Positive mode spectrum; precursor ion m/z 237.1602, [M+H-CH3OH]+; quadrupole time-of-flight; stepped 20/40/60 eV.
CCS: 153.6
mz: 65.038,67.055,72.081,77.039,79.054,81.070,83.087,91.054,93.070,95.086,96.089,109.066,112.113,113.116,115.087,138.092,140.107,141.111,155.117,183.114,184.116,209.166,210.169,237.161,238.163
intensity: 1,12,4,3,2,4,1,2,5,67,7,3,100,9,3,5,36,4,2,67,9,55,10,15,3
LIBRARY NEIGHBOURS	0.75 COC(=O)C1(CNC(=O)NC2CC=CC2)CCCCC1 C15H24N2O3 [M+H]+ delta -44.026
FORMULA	C14H24N2O3
FRAGMENTS	209.166 C12H21N2O+, 183.114 C9H15N2O2+, 140.107 C8H14NO+, 138.092 C8H12NO+, 112.113 C7H14N+, 95.086 C7H11+, 93.070 C7H9+, 67.055 C5H7+
NEUTRAL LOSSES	CO (carbon monoxide) to 209.166
GROUPS	ester, methoxy, urea
SMILES	C=CC(C)NC(=O)NCC1(C(=O)OC)CCCCC1
